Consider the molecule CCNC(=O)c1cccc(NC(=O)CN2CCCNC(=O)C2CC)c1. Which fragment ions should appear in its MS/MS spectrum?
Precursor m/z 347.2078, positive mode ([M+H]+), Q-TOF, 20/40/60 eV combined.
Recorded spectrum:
#MZ;Relative intensity
248.1399;100
319.2135;80
177.1027;44
72.0810;35
276.1711;33
203.0822;19
127.1232;16
165.1027;12
347.2088;10
146.0607;9
189.0665;8
106.0654;7
84.0808;7
155.1182;7
161.0714;7
120.0447;6
98.0963;6
132.0446;6
146.0237;4
70.0654;4
CCS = 185.5
